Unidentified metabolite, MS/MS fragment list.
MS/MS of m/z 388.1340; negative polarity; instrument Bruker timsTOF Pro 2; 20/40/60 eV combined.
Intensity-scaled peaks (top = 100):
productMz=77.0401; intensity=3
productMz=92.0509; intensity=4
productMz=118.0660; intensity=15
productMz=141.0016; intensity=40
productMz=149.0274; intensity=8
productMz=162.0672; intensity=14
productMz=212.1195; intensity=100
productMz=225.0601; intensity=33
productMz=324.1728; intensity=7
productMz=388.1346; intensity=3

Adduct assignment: [M-H]-. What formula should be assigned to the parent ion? C19H22N3O4S-. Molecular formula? C19H23N3O4S. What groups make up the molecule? amide; benzene ring; pyrazole. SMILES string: O=C(NC1CCc2[nH]ncc2C1)C1(S(=O)(=O)c2ccccc2)CCOCC1.
